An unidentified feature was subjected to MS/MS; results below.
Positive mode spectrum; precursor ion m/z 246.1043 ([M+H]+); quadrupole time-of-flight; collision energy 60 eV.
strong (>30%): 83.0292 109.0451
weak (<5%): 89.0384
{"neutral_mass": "245.0964", "precursor_ion": "C13H13FN3O+", "fragments": "109.0451 C7H6F+, 89.0384 C7H5+", "diagnostic_ions": "109.0451 = fluorobenzyl", "formula": "C13H12FN3O", "rdbe": "9", "groups": "nitrile, benzene ring, aryl fluoride", "smiles": "CCc1nc(C#N)c(NCc2ccc(F)cc2)o1"}
